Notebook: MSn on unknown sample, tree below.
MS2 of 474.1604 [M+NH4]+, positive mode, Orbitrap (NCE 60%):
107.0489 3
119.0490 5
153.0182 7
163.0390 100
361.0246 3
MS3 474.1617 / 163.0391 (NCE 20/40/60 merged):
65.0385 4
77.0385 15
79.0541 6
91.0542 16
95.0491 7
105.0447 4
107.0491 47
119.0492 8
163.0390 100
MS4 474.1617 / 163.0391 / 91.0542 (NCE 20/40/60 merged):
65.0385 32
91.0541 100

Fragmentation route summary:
C20H28NO12+, minus C11H21NO9 gives C9H7O3+
{"formula": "C20H24O12", "class": "Phenylpropanoids and polyketides > Coumarins and derivatives > Coumarin glycosides", "np_class": "Shikimates and Phenylpropanoids / Coumarins", "smiles": "O=c1ccc2ccc(OC3OC(COC4OCC(O)(CO)C4O)C(O)C(O)C3O)cc2o1", "name": "apiosylskimmin"}
